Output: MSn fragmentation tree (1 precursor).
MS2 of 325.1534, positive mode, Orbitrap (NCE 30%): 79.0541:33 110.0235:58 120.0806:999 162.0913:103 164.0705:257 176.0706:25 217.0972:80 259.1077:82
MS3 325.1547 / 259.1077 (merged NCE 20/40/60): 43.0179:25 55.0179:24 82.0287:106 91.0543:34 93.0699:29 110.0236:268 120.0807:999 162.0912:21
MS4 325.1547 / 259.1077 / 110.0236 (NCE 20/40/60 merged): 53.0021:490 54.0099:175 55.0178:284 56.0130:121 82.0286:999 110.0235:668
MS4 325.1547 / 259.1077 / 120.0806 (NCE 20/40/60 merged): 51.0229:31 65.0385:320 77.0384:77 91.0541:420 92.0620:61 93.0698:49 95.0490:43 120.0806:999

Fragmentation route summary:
C19H21N2O3+, minus C5H6 gives C14H15N2O3+, minus C9H11NO gives C5H4NO2+
C19H21N2O3+, minus C5H6 gives C14H15N2O3+, minus C6H5NO3 gives C8H10N+
So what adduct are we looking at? [M+H]+
State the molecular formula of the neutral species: C19H20N2O3
Annotation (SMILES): CC(=O)N(CN1C(=O)C2C3C=CC(C3)C2C1=O)c1ccc(C)cc1
